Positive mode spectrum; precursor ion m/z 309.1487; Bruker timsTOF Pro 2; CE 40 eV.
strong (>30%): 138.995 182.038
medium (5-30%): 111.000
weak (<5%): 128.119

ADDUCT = [M+H]+
NEUTRAL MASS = 308.1404
PRECURSOR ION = C15H22ClN4O+
FRAGMENTS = 182.038 C9H9ClNO+; 138.995 C7H4ClO+; 111.000 C6H4Cl+
FORMULA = C15H21ClN4O
RDBE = 7
GROUPS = amide, guanidine, benzene ring, aryl chloride
SMILES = NC(=NCCNC(=O)c1ccc(Cl)cc1)NCCC1CC1
NAME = N-[2-({amino[(2-cyclopropylethyl)amino]methylidene}amino)ethyl]-4-chlorobenzamide
